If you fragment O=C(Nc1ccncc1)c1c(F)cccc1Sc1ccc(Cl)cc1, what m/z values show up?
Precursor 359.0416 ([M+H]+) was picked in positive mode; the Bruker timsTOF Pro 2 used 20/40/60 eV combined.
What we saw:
strong (>30%): 173.016 182.019 216.988 244.983 [C13H6ClOS+] 264.990 [C13H7ClFOS+] 359.043 [C18H13ClFN2OS+]
medium (5-30%): 96.045 202.026 230.020
weak (<5%): 201.018 [C12H6FS+]
CCS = 179.6
